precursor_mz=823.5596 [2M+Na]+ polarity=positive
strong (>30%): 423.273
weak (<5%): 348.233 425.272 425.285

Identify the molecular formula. C23H36N4O2
MS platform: Bruker timsTOF Pro 2
Energy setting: 40 eV
Collision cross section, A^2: 289.7
